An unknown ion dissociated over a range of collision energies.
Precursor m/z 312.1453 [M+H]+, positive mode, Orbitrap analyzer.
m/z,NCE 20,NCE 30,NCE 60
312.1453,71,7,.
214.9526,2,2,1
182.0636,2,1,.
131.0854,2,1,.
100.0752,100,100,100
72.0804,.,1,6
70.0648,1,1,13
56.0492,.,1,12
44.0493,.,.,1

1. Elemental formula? C16H17N5O2
2. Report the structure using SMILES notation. N#Cc1cnn(-c2ccccc2)c1NC(=O)CN1CCOCC1
3. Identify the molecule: N-(4-cyano-2-phenylpyrazol-3-yl)-2-morpholin-4-ylacetamide
